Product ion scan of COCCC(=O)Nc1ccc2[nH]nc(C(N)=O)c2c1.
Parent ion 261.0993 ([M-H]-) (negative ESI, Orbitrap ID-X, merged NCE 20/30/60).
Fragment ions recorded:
218.093 1.000
261.099 0.830
131.049 0.320
41.998 0.204
132.057 0.088
186.067 0.054
158.036 0.036
144.057 0.026
